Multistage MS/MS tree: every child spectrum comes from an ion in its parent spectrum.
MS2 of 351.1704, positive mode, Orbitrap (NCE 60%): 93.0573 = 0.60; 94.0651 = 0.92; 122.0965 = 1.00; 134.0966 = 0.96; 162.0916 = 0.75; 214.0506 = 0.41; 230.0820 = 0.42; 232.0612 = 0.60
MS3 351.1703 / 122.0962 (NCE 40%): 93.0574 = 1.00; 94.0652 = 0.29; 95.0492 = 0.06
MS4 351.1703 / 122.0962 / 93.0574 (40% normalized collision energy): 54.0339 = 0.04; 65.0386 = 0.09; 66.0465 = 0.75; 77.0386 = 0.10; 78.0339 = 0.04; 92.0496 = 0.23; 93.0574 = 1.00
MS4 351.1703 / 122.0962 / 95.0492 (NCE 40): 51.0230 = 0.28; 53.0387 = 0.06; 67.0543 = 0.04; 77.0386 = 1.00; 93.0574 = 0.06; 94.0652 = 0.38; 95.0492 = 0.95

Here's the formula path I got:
C21H23N2O3+, minus C13H11NO3 gives C8H12N+, minus C2H5 gives C6H7N+
{"adduct": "[M+H]+", "formula": "C21H22N2O3", "name": "Paquinimod", "smiles": "CCc1cccc2c1c(O)c(C(=O)N(CC)c1ccccc1)c(=O)n2C"}
